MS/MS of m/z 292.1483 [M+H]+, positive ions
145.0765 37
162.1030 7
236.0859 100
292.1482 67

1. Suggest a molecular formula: C15H21N3OS
2. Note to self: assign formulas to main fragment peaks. 236.0859 C11H14N3OS+, 162.1030 C9H12N3+, 145.0765 C9H9N2+
3. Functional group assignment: amide; thioether; benzene ring; imidazole
4. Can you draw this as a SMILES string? CC(NC(=O)CSC(C)(C)C)c1nc2ccccc2[nH]1
5. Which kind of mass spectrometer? Bruker timsTOF Pro 2
6. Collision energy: 20 eV
7. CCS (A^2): 172.2
